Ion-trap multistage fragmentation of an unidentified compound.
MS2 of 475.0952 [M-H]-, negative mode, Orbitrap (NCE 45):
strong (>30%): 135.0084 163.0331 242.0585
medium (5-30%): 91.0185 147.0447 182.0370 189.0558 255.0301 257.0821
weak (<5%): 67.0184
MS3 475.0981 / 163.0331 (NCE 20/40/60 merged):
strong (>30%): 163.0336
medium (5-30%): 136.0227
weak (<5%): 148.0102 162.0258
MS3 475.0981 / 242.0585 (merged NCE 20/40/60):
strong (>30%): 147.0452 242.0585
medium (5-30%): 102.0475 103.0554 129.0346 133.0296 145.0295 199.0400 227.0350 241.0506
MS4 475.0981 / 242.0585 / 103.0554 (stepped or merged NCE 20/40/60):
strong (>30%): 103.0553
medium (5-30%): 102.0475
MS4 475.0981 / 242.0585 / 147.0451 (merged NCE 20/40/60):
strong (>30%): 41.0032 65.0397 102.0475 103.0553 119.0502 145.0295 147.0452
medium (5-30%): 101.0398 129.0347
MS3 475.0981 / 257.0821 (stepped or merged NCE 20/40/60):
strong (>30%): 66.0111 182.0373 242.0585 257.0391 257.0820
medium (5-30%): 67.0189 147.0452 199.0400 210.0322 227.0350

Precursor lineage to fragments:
C25H19N2O6S-, minus C17H12O6 gives C8H7N2S-
C25H19N2O6S-, minus C11H9N2O2S gives C14H10O4-, minus C6H3O4 gives C8H7-
C25H19N2O6S-, minus C11H9N2O2S gives C14H10O4-, minus C5H3O2 gives C9H7O2-
C25H19N2O6S-, minus C10H6N2O2S gives C15H13O4-
FORMULA	C25H20N2O6S
NAME	5-(2,5-dimethoxyphenyl)-4-(2-furoyl)-3-hydroxy-1-(6-methyl-1,3-benzothiazol-2-yl)-1,5-dihydro-2H-pyrrol-2-one
SMILES	COc1ccc(OC)c(C2C(C(=O)c3ccco3)=C(O)C(=O)N2c2nc3ccc(C)cc3s2)c1
